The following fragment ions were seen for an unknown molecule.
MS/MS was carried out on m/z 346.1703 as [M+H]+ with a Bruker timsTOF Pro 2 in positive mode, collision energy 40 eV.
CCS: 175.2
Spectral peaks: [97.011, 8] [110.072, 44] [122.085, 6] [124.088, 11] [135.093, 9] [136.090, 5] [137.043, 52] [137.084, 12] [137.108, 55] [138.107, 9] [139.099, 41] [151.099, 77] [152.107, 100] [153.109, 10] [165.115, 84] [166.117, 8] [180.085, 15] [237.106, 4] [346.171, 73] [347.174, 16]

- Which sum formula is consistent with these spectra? C17H23N5OS
- Structure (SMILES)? CCc1nnc2n1CCN(CC(=O)N1CCCC1c1cccs1)C2
